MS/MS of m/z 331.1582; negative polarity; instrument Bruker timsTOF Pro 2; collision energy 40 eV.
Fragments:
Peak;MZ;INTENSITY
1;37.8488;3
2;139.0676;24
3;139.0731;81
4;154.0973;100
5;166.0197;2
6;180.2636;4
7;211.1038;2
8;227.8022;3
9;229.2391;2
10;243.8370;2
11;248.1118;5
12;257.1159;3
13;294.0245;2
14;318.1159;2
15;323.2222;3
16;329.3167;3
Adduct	[M-H]-
Neutral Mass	332.1649
Candidate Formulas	C17H21FN4O2 (+1.9 ppm), C9H25FN6O4S (+3.8 ppm), C20H20N4O (+5.3 ppm), C12H27F2N2O4P (-6.5 ppm); 42 CHNOPSFCl formulas within 10 ppm
Formula	C17H21FN4O2
Precursor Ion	C17H20FN4O2-
Smiles	COCCc1cc(NC(=O)NC2CC2c2ccc(F)cc2)n(C)n1
